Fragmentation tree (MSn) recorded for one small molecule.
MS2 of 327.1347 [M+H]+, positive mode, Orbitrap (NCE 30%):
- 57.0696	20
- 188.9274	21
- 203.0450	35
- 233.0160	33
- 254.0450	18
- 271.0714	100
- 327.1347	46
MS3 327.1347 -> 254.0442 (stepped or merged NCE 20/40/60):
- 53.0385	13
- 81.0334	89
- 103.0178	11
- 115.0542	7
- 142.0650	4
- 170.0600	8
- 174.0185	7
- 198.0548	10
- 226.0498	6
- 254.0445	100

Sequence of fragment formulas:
C18H19N2O4+ -(C4H11N)-> C14H8NO4+
formula: C18H18N2O4
smiles: CC(C)CNC(=O)c1ccc2c(c1)C(=O)N(Cc1ccco1)C2=O
